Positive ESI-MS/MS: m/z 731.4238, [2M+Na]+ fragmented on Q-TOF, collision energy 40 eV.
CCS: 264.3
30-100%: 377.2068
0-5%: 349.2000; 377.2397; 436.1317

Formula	C19H26N6O
Smiles	O=C(Cc1n[nH]c2c1CCCC2)N1CCCC1Cn1cc(C2CC2)nn1
